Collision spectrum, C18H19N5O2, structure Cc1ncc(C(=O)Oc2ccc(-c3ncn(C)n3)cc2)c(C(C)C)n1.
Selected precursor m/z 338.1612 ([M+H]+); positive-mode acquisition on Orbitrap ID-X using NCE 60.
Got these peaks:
121.0761: 100.0 (C7H9N2+); 176.0822: 97.3 (C9H10N3O+); 94.0652: 89.2; 67.0543: 88.7 (C5H7+); 163.0868: 65.4 (C9H11N2O+); 145.0762: 59.8 (C9H9N2+); 122.0602: 44.5; 135.0918: 38.6 (C8H11N2+); 108.0683: 32.4; 95.0492: 26.9 (C6H7O+); 118.0652: 24.9 (C8H8N+); 120.0445: 19.6; 149.0711: 12.8 (C8H9N2O+); 158.0714: 12.5 (C9H8N3+); 147.0793: 10.4 (C8H9N3+); 95.0730: 10.2; 80.0495: 9.9; 53.0023: 9.8; 65.0386: 9.0 (C5H5+); 135.0555: 8.3 (C7H7N2O+)
